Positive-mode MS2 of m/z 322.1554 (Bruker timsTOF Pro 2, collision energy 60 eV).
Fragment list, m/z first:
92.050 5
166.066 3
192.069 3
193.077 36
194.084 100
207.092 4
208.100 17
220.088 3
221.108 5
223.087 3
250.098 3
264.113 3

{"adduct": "[M+H]+", "neutral_mass": "321.1477", "precursor_ion": "C19H20N3O2+", "fragments": "264.113 C16H14N3O+; 223.087 C14H11N2O+; 194.084 C13H10N2+; 193.077 C13H9N2+; 192.069 C13H8N2+; 92.050 C6H6N+", "formula": "C19H19N3O2", "rdbe": "12", "groups": "amide; alcohol; benzene ring; pyrrolidine; imidazole", "smiles": "CC1C(O)CCN1C(=O)c1ccc(-n2cnc3ccccc32)cc1"}
